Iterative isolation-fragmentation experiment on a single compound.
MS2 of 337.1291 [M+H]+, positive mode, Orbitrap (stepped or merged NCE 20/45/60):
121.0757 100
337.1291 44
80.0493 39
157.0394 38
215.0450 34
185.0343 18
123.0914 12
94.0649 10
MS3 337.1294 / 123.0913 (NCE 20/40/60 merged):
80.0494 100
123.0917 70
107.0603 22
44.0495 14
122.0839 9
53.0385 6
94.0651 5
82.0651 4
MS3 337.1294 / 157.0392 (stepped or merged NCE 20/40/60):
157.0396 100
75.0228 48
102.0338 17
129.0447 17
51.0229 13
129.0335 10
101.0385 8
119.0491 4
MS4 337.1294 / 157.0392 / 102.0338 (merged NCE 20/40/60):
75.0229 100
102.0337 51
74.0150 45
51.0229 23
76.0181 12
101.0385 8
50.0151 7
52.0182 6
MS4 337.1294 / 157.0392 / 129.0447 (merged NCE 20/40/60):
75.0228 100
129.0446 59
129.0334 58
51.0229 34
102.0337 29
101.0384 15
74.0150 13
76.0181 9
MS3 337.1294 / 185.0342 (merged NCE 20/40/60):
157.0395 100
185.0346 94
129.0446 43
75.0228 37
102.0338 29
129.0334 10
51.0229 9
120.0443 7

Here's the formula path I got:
C18H17N4O3+, minus C11H6N2O3 gives C7H11N2+
C18H17N4O3+, minus C9H12N2O2 gives C9H5N2O+, minus C2HNO gives C7H4N+
C18H17N4O3+, minus C9H12N2O2 gives C9H5N2O+, minus CO gives C8H5N2+
C18H17N4O3+, minus C8H12N2O gives C10H5N2O2+
formula	C18H16N4O3
smiles	c1c(-c2[nH]ncc2C(=O)N(C)Cc2ccncc2)ccc2c1OCO2
